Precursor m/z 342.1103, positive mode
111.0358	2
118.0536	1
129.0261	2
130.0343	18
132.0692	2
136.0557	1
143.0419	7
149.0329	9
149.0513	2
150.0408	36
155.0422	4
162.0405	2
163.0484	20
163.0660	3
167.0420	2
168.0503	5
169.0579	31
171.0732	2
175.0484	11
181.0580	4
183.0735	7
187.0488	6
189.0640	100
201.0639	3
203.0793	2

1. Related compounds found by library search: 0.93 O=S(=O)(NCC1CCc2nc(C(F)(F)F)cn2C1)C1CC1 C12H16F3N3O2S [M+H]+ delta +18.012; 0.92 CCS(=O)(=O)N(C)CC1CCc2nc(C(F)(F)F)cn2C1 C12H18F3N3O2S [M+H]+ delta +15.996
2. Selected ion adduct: [M+H]+
3. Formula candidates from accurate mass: C15H12FN7O2 (-1.8 ppm), C9H20ClN7O3S (-1.9 ppm), C12H18F3N3O3S (+2.7 ppm), C10H21ClN5O4P (+3.1 ppm), C19H16FNO4 (-9.7 ppm); 80 CHNOPSFCl formulas within 10 ppm
4. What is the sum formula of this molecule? C12H18F3N3O3S
5. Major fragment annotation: 189.0640 C8H8F3N2+; 175.0484 C7H6F3N2+; 163.0484 C6H6F3N2+
6. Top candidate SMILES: COCCS(=O)(=O)NCC1CCc2nc(C(F)(F)F)cn2C1
7. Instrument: Bruker timsTOF Pro 2
8. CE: 60 eV
9. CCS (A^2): 165.5
